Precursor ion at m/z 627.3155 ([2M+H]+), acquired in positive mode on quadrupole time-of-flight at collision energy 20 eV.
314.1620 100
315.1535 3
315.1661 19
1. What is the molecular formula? C16H19N5O2
2. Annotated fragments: 314.1620 C16H20N5O2+
3. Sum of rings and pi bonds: 10
